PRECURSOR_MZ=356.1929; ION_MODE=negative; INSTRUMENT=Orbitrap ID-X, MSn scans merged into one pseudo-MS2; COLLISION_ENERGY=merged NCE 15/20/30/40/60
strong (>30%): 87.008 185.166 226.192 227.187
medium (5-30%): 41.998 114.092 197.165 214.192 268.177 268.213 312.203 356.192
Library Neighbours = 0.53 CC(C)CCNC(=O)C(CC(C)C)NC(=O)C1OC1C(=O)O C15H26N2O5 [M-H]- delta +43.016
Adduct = [M-H]-
Candidate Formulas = C16H28FN5OS (+0.9 ppm), C15H30ClF2N3O2 (+2.0 ppm), C13H29F2N5O2S (-2.3 ppm), C15H27N5O5 (-2.9 ppm), C14H33FN3O2PS (-3.7 ppm); 18 CHNOPSFCl formulas within 5 ppm
Formula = C15H27N5O5
Fragments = 227.187 C11H23N4O-, 185.166 C10H21N2O-, 87.008 C3H3O3-
Diagnostic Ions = 41.998 = cyanate
Groups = carboxylic acid; amide; guanidine; epoxide
Smiles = CC(C)CC(NC(=O)C1OC1C(=O)O)C(=O)NCCCCN=C(N)N
